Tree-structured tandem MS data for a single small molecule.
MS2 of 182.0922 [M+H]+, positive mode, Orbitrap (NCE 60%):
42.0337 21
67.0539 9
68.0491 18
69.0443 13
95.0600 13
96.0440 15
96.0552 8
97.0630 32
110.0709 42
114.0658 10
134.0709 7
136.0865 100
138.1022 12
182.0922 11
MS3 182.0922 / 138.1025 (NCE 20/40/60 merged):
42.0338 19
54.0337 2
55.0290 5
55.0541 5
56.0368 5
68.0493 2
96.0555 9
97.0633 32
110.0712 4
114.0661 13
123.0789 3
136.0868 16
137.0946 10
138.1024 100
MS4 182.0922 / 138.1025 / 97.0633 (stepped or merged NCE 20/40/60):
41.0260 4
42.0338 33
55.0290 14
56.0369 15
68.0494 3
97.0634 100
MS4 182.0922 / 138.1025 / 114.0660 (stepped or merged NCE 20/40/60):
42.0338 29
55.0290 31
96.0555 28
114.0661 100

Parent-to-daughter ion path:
C8H12N3O2+, minus CO2 gives C7H12N3+, minus C3H5 gives C4H7N3+
{"formula": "C8H11N3O2", "smiles": "Cc1nc2n(n1)CC(C(=O)O)CC2"}
